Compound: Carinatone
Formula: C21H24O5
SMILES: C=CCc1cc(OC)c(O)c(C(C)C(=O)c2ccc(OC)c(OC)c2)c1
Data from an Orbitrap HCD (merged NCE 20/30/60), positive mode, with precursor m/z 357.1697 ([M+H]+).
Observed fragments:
Major [> 30 %]: m/z 165.055, 191.107, 219.102, 357.171
Moderate [5–30 %]: m/z 79.054, 91.054, 131.085, 137.060, 139.076, 150.067, 159.081, 161.060, 163.039, 165.091, 178.063, 187.076, 193.086, 298.121, 339.160
